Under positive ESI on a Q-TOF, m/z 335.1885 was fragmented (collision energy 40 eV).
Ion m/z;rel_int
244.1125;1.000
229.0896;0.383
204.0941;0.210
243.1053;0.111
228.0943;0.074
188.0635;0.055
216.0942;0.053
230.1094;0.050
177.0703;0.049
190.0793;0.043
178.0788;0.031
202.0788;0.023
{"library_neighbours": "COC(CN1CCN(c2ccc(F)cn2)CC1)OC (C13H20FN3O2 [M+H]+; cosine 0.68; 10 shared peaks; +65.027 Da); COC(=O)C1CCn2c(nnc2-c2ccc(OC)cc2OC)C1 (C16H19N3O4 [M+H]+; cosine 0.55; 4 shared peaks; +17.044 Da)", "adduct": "[M+H]+", "neutral_mass": "334.1805", "formula": "C17H23FN4O2", "groups": "methoxy, tertiary amine, benzene ring, piperazine, pyrazole, aryl fluoride", "smiles": "COC(CN1CCN(c2cc(-c3ccccc3F)n[nH]2)CC1)OC"}
